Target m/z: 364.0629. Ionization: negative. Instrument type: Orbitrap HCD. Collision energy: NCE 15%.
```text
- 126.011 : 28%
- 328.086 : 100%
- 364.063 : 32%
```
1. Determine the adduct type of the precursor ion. [M+Cl]-
2. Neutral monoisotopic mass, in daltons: 329.0931
3. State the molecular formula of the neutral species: C17H16ClN3O2
4. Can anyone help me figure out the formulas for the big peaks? 328.086 C17H15ClN3O2-; 126.011 C6H5ClN-
5. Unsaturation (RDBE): 11
6. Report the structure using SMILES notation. O=C(Nc1ccc(Cl)cc1)Nc1ccc(N2CCCC2=O)cc1
